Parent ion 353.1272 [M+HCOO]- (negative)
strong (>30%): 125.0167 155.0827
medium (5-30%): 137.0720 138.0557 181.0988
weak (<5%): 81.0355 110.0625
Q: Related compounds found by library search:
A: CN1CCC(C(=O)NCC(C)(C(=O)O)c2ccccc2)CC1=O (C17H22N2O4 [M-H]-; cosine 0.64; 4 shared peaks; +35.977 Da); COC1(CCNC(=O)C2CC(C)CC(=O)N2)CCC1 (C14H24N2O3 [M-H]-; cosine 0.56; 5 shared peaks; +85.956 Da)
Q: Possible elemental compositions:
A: C16H21ClN2O2 (-0.5 ppm), C15H26Cl2O2 (-6.5 ppm), C9H20N6O4S (+7.5 ppm); 34 CHNOPSFCl formulas within 10 ppm
Q: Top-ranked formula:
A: C16H21ClN2O2
Q: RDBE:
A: 7
Q: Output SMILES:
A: Clc1ccccc1CC(C)NC(=O)CNC(=O)C1CC1C
Q: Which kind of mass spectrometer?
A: Bruker timsTOF Pro 2
Q: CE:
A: 40 eV
Q: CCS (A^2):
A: 180.6
